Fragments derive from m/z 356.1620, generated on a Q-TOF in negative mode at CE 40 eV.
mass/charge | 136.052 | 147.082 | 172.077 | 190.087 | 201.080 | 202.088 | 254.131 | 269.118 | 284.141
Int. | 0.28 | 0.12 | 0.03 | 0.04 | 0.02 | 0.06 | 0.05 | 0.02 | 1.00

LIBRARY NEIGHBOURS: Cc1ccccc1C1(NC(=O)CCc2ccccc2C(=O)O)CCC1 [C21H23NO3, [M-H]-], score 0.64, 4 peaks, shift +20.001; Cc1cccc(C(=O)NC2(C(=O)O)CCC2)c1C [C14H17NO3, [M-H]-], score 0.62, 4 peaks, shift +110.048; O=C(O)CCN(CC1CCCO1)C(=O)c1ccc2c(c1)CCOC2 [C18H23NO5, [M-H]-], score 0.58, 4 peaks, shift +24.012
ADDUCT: [M-H]-
FORMULA: C19H23N3O4
FRAGMENTS: 284.141 C16H18N3O2-, 147.082 C10H11O-, 136.052 C6H6N3O-
GROUPS: carboxylic acid, amide, benzene ring, pyrazole
SMILES: Cc1nn(CCC(=O)O)c(C)c1NC(=O)c1cccc(C2CCOC2)c1
NAME: 3-{3,5-dimethyl-4-[3-(oxolan-3-yl)benzamido]-1H-pyrazol-1-yl}propanoic acid
